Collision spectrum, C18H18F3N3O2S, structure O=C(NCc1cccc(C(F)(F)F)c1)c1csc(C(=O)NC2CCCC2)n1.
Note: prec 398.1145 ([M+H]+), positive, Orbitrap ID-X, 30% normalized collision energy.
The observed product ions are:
abundant, 30-100%: 159.0415 [C8H6F3+]. less abundant, 5-30%: 241.0648, 330.0530 [C13H11F3N3O2S+]. low abundance, 0-5%: 116.0492 [C8H6N+], 290.0402 [C13H9FN3O2S+], 331.0351 [C16H9F2N2O2S+].
